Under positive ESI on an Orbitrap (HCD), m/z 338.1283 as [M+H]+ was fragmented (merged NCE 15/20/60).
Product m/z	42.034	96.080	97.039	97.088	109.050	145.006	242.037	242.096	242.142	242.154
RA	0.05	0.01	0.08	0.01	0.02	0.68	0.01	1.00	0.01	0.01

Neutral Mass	337.1209
Candidate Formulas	C8H18F3N5O6 (+0.3 ppm), C14H19N5O3S (+0.5 ppm), C9H22F2N3O6P (-1.2 ppm), C11H20FN5O4S (-2.9 ppm), C8H22Cl2FN7O2 (+4.2 ppm); 30 CHNOPSFCl formulas within 5 ppm
Formula	C14H19N5O3S
Rdbe	8
Smiles	Cn1cc(S(=O)(=O)N2CCC(COc3ncccn3)CC2)cn1
